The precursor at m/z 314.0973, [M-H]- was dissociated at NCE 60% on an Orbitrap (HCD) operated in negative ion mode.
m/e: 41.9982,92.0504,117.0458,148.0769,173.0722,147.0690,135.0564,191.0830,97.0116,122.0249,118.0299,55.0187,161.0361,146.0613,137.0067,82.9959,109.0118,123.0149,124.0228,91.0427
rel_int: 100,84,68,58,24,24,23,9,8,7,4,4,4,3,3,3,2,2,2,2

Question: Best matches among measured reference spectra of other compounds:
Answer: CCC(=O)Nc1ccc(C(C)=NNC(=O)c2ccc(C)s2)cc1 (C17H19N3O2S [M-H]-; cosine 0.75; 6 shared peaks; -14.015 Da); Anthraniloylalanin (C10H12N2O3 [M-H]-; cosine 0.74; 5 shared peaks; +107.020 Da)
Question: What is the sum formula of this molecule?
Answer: C16H17N3O2S
Question: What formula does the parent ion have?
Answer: C16H16N3O2S-
Question: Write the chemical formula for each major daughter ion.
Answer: 191.0830 C10H11N2O2-, 173.0722 C10H9N2O-, 148.0769 C9H10NO-, 147.0690 C9H9NO-, 135.0564 C7H7N2O-, 117.0458 C7H5N2-, 92.0504 C6H6N-, 41.9982 CNO-
Question: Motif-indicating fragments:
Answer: 41.9982 = cyanate
Question: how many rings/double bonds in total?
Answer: 10
Question: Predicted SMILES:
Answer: CCC(=O)Nc1ccc(C(=O)NN=Cc2sccc2C)cc1
